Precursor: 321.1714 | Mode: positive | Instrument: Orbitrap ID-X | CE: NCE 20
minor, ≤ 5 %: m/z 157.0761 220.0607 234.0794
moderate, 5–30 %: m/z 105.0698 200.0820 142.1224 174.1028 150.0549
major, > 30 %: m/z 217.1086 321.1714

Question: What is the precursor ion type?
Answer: [M+H]+
Question: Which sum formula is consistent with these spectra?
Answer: C19H20N4O
Question: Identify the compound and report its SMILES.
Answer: CC(NC(=O)NCc1ccccc1-n1ccnc1)c1ccccc1
